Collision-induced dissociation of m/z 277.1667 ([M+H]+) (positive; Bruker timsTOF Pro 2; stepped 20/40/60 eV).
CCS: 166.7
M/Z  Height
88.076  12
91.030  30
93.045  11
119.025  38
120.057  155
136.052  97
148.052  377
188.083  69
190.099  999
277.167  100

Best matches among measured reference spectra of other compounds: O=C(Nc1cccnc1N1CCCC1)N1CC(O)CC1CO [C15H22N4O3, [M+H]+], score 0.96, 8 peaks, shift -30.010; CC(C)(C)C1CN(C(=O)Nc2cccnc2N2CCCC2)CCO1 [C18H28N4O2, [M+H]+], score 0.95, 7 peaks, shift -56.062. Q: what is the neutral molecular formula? C14H20N4O2. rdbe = 7. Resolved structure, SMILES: CC1(O)CN(C(=O)Nc2cccnc2N2CCCC2)C1.
